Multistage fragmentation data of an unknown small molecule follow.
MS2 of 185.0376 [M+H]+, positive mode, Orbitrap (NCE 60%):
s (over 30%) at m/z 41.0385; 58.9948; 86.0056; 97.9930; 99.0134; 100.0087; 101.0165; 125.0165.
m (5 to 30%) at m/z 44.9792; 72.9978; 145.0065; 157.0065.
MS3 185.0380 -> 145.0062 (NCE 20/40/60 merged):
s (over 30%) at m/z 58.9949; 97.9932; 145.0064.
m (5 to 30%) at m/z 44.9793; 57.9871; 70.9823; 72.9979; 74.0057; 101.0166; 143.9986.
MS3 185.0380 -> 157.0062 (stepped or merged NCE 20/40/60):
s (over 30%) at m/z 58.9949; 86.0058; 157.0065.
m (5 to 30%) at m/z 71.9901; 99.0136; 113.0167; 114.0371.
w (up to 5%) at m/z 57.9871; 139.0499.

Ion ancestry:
C7H9N2O2S+ -(C3H4)-> C4H5N2O2S+
C7H9N2O2S+ -(C2H4)-> C5H5N2O2S+
formula	C7H8N2O2S
smiles	O=C(O)c1cnc(NC2CC2)s1
